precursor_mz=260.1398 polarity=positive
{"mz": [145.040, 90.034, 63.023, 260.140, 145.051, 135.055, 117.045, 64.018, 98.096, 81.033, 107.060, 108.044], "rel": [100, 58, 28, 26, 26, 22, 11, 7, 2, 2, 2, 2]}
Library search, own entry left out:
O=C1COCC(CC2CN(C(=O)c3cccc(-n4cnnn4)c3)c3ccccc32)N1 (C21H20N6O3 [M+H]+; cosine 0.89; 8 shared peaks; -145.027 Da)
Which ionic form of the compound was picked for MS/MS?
[M+H]+
Which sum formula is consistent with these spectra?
C14H17N3O2
Fragment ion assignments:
145.040 C8H5N2O+, 117.045 C7H5N2+, 90.034 C6H4N+, 64.018 C4H2N+, 63.023 C5H3+
Please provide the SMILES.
O=C(c1ccc2[nH]ncc2c1)N1CCC(CO)CC1
MS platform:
Orbitrap ID-X, MSn scans merged into one pseudo-MS2
Which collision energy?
merged NCE 20/30/40/60
